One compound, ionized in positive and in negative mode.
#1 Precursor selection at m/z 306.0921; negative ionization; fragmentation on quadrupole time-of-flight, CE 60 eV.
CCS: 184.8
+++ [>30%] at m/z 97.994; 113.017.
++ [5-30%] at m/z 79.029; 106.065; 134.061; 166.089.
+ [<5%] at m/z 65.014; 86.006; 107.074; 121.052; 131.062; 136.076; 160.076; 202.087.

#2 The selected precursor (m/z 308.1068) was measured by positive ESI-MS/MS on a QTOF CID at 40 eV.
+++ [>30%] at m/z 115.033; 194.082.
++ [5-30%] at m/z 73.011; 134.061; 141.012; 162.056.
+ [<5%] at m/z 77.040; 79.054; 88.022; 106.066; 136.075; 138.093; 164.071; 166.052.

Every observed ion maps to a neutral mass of 307.0994 from 306.0921 as [M-H]-; 307.0995 from 308.1068 as [M+H]+.
1. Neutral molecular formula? C14H17N3O3S
2. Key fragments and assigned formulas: from the [M-H]- precursor, 166.089 C9H12NO2-, 134.061 C8H8NO-, 113.017 C4H5N2S-, 106.065 C7H8N-
3. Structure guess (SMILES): CCc1[nH]c(C(=O)Nc2ncc(C)s2)c(C)c1C(=O)OC
